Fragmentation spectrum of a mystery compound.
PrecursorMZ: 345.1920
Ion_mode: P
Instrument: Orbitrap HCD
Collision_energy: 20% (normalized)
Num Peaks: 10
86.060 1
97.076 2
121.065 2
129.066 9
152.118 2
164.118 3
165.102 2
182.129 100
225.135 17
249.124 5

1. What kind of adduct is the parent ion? [M+H]+
2. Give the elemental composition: C18H24N4O3
3. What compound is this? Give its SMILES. Cc1c(C2OCCC2NC(=O)NC(C)c2cccc(O)c2)cnn1C
